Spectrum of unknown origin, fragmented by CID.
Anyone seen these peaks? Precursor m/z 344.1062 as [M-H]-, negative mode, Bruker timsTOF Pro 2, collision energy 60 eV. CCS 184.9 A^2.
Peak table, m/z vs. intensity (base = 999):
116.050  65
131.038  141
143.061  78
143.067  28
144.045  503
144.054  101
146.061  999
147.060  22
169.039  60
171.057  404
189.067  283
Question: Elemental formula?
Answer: C17H19N3O3S
Question: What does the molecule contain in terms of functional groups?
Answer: amide, pyridine, thiophene
Question: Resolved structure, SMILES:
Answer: CC(C(=O)NC1CCCc2[nH]c(=O)c(C(N)=O)cc21)c1cccs1
